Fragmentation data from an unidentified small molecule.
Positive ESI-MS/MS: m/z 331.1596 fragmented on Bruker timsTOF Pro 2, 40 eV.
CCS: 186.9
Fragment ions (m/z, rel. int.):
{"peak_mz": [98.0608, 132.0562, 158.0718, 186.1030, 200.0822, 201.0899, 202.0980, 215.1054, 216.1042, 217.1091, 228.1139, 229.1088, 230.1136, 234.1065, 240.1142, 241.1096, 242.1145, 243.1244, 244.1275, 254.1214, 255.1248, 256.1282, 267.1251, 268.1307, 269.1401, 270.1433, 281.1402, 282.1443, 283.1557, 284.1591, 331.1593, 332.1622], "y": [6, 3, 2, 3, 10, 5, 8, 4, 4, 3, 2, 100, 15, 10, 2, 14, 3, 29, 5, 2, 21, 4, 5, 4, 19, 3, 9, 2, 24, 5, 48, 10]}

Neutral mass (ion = [M+H]+): 331.1596 - 1.0073 = 330.1523 Da.
10 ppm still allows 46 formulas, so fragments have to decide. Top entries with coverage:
C15H27N2O2PS -2.3 ppm, 94%
C17H22N4OS +2.7 ppm, 95%
C15H24FN2O3P +4.4 ppm, 89%
C18H23N2O2P +7.9 ppm, 90%
C14H18N8O2 -8.9 ppm, 93%
Candidates C17H22N4OS and C15H27N2O2PS share identical fragment coverage; final call C17H22N4OS (+2.7 ppm, RDBE 9).
Going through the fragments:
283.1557 C16H19N4O+, loss of methanethiol (CH4S)
269.1401 C15H17N4O+, loss of C2H6S
255.1248 C14H15N4O+, loss of C3H8S
243.1244 C13H15N4O+, loss of C4H8S
241.1096 C13H13N4O+, loss of C4H10S
229.1088 C12H13N4O+, loss of C5H10S
200.0822 C11H10N3O+, loss of C6H13NS
This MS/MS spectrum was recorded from [nH]1c(-c2ccc(N3CCC(CSC)C3)nc2)nc(C)c(C)c1=O, which has the formula C17H22N4OS.
The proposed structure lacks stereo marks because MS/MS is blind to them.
